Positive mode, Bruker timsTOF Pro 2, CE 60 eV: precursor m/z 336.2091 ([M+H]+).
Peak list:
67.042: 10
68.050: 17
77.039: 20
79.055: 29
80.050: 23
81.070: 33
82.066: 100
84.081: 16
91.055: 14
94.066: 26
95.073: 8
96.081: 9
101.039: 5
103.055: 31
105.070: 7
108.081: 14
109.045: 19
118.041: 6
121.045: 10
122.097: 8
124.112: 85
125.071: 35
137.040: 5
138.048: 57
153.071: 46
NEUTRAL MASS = 335.2009
PRECURSOR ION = C18H27FN3O2+
FRAGMENTS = 153.071 C9H10FO+, 125.071 C6H9N2O+, 124.112 C8H14N+, 94.066 C6H8N+, 82.066 C5H8N+, 81.070 C6H9+, 80.050 C5H6N+, 77.039 C6H5+
DIAGNOSTIC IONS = 109.045 = fluorobenzyl, 91.055 = benzyl/tropylium, 77.039 = phenyl
FORMULA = C18H26FN3O2
RDBE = 7
GROUPS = methoxy; tertiary amine; urea; benzene ring; pyrrolidine; aryl fluoride
NAME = 3-(1-cyclopropyl-5-methylpyrrolidin-3-yl)-1-[2-(3-fluoro-4-methoxyphenyl)ethyl]urea
SMILES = COc1ccc(CCNC(=O)NC2CC(C)N(C3CC3)C2)cc1F
